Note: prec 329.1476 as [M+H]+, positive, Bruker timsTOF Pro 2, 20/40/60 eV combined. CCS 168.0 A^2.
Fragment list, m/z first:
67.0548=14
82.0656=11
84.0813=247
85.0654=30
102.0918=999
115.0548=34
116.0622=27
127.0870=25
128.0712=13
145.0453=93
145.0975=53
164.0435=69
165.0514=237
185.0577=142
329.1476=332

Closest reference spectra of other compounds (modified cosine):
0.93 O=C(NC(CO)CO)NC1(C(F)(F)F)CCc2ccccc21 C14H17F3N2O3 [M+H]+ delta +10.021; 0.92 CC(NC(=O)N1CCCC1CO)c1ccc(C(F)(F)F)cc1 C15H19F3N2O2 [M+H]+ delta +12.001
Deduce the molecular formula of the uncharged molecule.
C16H19F3N2O2
Parent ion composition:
C16H20F3N2O2+
SMILES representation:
O=C(NC1(C(F)(F)F)CCc2ccccc21)N1CCCC1CO
